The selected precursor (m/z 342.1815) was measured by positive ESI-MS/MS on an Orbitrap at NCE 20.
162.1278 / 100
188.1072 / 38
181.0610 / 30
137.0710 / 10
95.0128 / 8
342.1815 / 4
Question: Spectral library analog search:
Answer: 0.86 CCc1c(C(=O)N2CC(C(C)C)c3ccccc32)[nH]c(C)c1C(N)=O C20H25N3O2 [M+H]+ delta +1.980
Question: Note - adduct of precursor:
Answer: [M+H]+
Question: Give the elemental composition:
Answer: C19H23N3O3
Question: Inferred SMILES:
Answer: O=C(NCCNC(=O)N1CCCC1Cc1ccccc1)c1ccco1
Question: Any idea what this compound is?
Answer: 2-benzyl-N-{2-[(furan-2-yl)formamido]ethyl}pyrrolidine-1-carboxamide
